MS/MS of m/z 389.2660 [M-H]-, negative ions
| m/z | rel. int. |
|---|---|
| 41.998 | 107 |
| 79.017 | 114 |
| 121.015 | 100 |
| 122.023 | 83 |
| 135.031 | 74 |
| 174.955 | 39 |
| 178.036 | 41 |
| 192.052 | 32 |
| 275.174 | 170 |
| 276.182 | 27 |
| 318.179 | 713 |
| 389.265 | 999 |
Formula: C20H34N6O2
Smiles: CCCC(C)Oc1nc(N)c2[nH]c(=O)n(CCCCCN3CCCCC3)c2n1
Instrument: Orbitrap ID-X
Collision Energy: NCE 20/45/60 merged
